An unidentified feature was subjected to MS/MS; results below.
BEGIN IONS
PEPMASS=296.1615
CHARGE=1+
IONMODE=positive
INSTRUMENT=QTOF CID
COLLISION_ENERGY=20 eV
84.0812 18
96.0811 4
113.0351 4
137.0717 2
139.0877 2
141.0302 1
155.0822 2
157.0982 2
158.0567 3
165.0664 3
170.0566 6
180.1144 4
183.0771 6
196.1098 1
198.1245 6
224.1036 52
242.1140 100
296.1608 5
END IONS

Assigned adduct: [M+H]+. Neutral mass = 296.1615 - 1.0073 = 295.1542 Da.
Formula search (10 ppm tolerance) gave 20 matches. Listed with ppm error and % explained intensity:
C14H21N3O4 +3.4 ppm, 100%
C12H23F2N3OS +4.2 ppm, 92%
C8H22N7O3P +6.9 ppm, 91%
Peak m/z 113.0351 is consistent with C4H5N2O2+, a subformula of C14H21N3O4 but not of C12H23F2N3OS.
Best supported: C14H21N3O4, mass error +3.4 ppm, RDBE 6.
Fragment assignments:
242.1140 C10H16N3O4+, loss of C4H6
224.1036 C10H14N3O3+, loss of C4H8O
198.1245 C9H16N3O2+, loss of C5H6O2
183.0771 C8H11N2O3+, loss of C6H11NO
170.0566 C6H8N3O3+, loss of C8H14O
96.0811 C6H10N+, loss of C8H12N2O4
84.0812 C5H10N+, loss of C9H12N2O4; tetrahydropyridinium (piperidine type)
Substructures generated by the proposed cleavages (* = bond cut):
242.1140 *OC1CCCN(C(=O)Cn2nc(C)oc2=O)C1
224.1036 *C1CCCN(C(=O)Cn2nc(C)oc2=O)C1
84.0812 *C1CCCN(*)C1
Everything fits C(OC1CCCN(C(=O)Cn2nc(C)oc2=O)C1)C1CC1, a C14H21N3O4 molecule.
